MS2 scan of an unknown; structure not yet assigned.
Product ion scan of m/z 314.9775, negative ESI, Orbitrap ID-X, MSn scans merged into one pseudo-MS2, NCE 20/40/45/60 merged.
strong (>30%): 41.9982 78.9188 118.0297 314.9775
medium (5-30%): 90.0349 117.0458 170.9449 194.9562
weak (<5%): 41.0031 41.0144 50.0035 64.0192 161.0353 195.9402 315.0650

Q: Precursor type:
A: [M-H]-
Q: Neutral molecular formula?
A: C14H9BrN2O2
Q: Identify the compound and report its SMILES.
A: [nH]1c(=O)n(-c2ccc(Br)cc2)c(=O)c2ccccc12
